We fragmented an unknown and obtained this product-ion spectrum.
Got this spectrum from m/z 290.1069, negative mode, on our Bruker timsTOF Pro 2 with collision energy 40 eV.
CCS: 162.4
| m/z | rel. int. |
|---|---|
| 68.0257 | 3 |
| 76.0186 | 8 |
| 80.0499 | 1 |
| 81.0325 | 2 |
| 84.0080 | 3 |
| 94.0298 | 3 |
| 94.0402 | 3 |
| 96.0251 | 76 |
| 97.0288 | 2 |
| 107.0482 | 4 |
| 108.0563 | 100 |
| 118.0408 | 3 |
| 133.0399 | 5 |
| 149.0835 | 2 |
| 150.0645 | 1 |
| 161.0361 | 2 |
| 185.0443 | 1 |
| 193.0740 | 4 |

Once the [M-H]- adduct is accounted for, M = 290.1069 + 1.0073 = 291.1142 Da.
Accurate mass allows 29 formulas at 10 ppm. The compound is C13H14FN5O2 (+3.5 ppm, 9 rings plus double bonds).
Fragment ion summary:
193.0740 C8H9N4O2-, loss of C5H4FN
133.0399 C7H5N2O-, loss of C6H8FN3O
108.0563 C5H6N3-, loss of C8H7FN2O2
96.0251 C5H3FN-, loss of C8H10N4O2
84.0080 C3H2NO2-, loss of C10H11FN4
76.0186 C5H2N-, loss of C8H11FN4O2
Interpreted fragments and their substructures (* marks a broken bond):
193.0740 *C(=O)NCC1CCC(c2ncn[nH]2)O1
133.0399 *CNC(=O)c1ccncc1*
108.0563 *CCC(*)c1ncn[nH]1
96.0251 *c1ccncc1F
Matched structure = 3-fluoro-N-{[(2R,5S)-5-(1H-1,2,4-triazol-5-yl)oxolan-2-yl]methyl}pyridine-4-carboxamide, C13H14FN5O2, O=C(NCC1CCC(c2ncn[nH]2)O1)c1ccncc1F
